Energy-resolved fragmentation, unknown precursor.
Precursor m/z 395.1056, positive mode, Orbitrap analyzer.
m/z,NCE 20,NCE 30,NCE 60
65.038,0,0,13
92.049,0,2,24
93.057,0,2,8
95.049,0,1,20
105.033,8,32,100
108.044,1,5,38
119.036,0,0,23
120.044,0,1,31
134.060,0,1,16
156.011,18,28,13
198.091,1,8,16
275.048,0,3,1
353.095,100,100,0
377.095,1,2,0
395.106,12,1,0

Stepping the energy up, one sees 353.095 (C19H17N2O3S+) lose its lead to 105.033 (C7H5O+).
adduct	[M+H]+
formula	C21H18N2O4S
smiles	CC(=O)Nc1ccc(S(=O)(=O)Nc2ccc(C(=O)c3ccccc3)cc2)cc1
